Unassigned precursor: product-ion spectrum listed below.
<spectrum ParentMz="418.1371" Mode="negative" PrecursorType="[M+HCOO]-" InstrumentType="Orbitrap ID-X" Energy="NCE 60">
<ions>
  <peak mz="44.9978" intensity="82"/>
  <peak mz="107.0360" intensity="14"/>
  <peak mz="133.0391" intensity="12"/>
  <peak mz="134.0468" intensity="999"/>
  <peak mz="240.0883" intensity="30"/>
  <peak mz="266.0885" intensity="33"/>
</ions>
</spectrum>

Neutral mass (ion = [M+HCOO]-): 418.1371 - 44.9982 = 373.1389 Da.
Against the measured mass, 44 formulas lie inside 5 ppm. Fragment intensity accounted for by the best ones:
C13H15F4N9 +0.7 ppm, 100%
C17H19N5O5 +0.7 ppm, 100%
C18H23N5S2 -1.6 ppm, 100%
C18H15N9O -2.8 ppm, 100%
Fragment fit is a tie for C17H19N5O5 and C13H15F4N9. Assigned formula C17H19N5O5 (+0.7 ppm, RDBE 11).
Can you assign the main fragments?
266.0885 C10H12N5O4-, loss of C8H8O3
134.0468 C5H4N5-, loss of C13H16O7; deprotonated adenine
Fragment-to-structure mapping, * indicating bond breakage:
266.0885 *Nc1ncnc2c1ncn2C1OC(CO)C(O)C1O
134.0468 *Nc1ncnc2c1ncn2*
State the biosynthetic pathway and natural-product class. Carbohydrates / Nucleosides
Which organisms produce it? Solanum lycopersicum, Gastrodia elata
These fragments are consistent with N6-(4-Hydroxybenzyl)-adenosine, C17H19N5O5 (OCC1OC(n2cnc3c(NCc4ccc(O)cc4)ncnc32)C(O)C1O).
